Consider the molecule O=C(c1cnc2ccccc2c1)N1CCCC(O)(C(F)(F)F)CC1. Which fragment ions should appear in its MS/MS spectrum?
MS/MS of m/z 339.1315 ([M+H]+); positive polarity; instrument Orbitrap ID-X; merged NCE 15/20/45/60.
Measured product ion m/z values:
339.1314	82.2
158.0600	100.0
146.0600	33.0
130.0651	40.9
128.0494	8.4
103.0540	2.0
